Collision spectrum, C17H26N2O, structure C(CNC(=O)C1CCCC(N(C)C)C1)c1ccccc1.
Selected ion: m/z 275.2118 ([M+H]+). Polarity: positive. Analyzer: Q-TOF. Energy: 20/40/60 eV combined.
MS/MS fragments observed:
big peaks [over 30%]: [105.0702 [C8H9+] 230.1545 [C15H20NO+]]
mid-size peaks [5 to 30%]: [77.0390 [C6H5+] 79.0547 [C6H7+] 81.0703 [C6H9+] 103.0546 [C8H7+] 122.0969 [C8H12N+] 148.0760 [C9H10NO+] 275.2120 [C17H27N2O+]]
small peaks [up to 5%]: [130.0655 [C9H8N+] 154.1233 [C9H16NO+]]
CCS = 165.2
